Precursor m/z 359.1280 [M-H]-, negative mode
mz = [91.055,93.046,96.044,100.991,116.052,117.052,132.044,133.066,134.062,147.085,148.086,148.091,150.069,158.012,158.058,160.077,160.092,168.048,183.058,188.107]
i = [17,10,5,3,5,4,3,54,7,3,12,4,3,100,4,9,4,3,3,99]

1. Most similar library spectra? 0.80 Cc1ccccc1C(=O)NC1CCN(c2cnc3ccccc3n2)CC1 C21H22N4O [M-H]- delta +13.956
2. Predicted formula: C18H21ClN4O2
3. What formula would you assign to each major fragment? 188.107 C12H14NO-; 160.077 C10H10NO-; 158.012 C5H5ClN3O-; 148.086 C8H10N3-; 134.062 C8H8NO-; 133.066 C9H9O-; 93.046 C5H5N2-; 91.055 C7H7-
4. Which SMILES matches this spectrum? c1(C(=O)NC2CCN(c3cnn(C)c(=O)c3Cl)CC2)ccccc1C
5. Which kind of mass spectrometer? Bruker timsTOF Pro 2
6. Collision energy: 40 eV
7. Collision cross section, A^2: 191.3
